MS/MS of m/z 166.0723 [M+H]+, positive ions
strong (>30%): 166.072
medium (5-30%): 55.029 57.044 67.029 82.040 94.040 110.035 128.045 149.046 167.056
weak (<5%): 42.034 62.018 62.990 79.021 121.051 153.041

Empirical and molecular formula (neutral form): C6H7N5O
Compound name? N2-Methyl-guanine
Canonical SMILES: CNc1nc(=O)c2[nH]cnc2[nH]1
Instrument: Orbitrap ID-X
Collision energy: merged NCE 20/60
